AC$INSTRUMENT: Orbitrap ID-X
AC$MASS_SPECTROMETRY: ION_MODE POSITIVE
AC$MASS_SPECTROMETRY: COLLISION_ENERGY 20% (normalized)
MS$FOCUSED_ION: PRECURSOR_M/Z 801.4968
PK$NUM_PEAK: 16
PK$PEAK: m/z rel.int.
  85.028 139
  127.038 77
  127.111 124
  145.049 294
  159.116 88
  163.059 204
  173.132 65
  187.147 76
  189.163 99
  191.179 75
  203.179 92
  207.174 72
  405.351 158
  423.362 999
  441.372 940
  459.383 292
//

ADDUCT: [M+H]+
NEUTRAL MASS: 800.4922
FORMULA: C42H72O14
RDBE: 7
GROUPS: alcohol; glycoside; steroid-type tetracycle
SMILES: CC(CCC(O)C(C)(C)O)C1CCC2(C)C3CC=C4C(CCC(OC5OC(COC6OC(CO)C(O)C(O)C6O)C(O)C(O)C5O)C4(C)C)C3(C)C(O)CC12C
NAME: Mogroside II-A2
